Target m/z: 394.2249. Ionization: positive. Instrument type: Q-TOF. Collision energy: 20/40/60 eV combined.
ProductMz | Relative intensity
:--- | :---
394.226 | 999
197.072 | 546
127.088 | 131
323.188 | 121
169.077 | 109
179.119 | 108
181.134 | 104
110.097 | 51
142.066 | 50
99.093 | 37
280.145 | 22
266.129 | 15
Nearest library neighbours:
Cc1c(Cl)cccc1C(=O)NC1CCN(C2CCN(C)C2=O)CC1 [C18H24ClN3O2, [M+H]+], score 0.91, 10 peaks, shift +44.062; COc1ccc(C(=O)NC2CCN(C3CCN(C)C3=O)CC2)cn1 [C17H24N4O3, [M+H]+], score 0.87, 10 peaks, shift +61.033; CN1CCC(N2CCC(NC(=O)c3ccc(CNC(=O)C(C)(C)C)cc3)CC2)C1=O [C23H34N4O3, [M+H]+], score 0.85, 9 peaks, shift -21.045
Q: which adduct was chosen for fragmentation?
[M+H]+
Candidate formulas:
C15H32F4N3O2P (+2.0 ppm), C22H27N5O2 (+2.9 ppm), C14H31N7O4S (+4.6 ppm); 46 CHNOPSFCl formulas within 10 ppm
Composition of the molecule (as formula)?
C22H27N5O2
Main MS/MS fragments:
323.188 C19H23N4O+; 197.072 C12H9N2O+; 127.088 C6H11N2O+
Double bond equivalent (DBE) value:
12
Structure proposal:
O=C1C(N2CCC(NC(=O)c3cnc(-c4ccccc4)nc3C)CC2)CCN1C
